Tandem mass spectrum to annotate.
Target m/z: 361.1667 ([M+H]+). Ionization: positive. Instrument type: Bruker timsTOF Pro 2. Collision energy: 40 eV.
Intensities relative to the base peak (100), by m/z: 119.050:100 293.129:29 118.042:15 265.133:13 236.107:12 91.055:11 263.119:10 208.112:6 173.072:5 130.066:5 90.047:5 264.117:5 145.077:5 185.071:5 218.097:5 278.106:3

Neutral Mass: 360.1586
Precursor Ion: C21H21N4O2+
Fragments: 293.129 C18H17N2O2+; 265.133 C17H17N2O+; 263.119 C17H15N2O+; 236.107 C16H14NO+; 208.112 C15H14N+; 173.072 C10H9N2O+; 119.050 C8H7O+; 91.055 C7H7+
Diagnostic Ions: 91.055 = benzyl/tropylium
Formula: C21H20N4O2
Rdbe: 14
Groups: amide, lactam, benzene ring, imidazole
Smiles: CN1CCc2ccc(NC(=O)c3ccc(Cn4ccnc4)cc3)cc2C1=O
